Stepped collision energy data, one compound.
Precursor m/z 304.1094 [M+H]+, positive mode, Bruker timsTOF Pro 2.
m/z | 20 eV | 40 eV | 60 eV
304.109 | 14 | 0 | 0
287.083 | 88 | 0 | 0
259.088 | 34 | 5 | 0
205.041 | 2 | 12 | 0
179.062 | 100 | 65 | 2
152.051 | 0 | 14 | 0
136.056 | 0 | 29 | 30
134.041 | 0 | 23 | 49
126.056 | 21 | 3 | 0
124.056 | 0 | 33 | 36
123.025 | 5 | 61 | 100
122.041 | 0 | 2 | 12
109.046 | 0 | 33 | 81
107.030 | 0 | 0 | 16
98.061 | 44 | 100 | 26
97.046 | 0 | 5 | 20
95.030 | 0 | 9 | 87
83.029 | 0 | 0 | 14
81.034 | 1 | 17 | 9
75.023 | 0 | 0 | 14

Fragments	287.083 C15H12FN2O3+, 259.088 C14H12FN2O2+, 205.041 C10H6FN2O2+, 179.062 C9H8FN2O+, 136.056 C8H7FN+, 134.041 C8H5FN+, 109.046 C7H6F+, 98.061 C5H8NO+
Formula	C15H14FN3O3
Smiles	NC(=O)C1CCC1C(=O)Nc1cc(-c2ccc(F)cc2)on1
Name	N1-[5-(4-fluorophenyl)-1,2-oxazol-3-yl]cyclobutane-1,2-dicarboxamide
